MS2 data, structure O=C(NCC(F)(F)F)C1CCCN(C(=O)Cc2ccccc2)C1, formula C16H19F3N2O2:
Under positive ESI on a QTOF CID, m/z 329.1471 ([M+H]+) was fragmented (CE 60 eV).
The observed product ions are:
65.0385 5 C5H5+
84.0807 55 C5H10N+
91.0543 100 C7H7+
106.0101 23 C3H2F2NO+
112.0757 10 C6H10NO+
126.0165 13 C3H3F3NO+
182.0791 8 C7H11F3NO+
